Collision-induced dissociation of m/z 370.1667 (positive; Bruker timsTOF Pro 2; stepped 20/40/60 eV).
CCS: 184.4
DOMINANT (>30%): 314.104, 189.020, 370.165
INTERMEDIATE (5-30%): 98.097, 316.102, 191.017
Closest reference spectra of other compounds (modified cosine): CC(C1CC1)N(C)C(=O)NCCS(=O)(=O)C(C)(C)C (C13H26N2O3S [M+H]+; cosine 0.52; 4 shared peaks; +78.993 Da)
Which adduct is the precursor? [M+Na]+
Formula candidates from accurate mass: C14H23F2N5O3 (+1.7 ppm), C16H29NO5S (+2.4 ppm), C12H20F3N9 (-5.5 ppm); 37 CHNOPSFCl formulas within 10 ppm
Formula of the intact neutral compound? C16H29NO5S
Losses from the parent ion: C4H8 (butene) to 314.104
Q: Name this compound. rac-tert-butyl (2R,6R)-6-methyl-1-[2-(propane-2-sulfonyl)acetyl]piperidine-2-carboxylate
Give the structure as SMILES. CC1CCCC(C(=O)OC(C)(C)C)N1C(=O)CS(=O)(=O)C(C)C
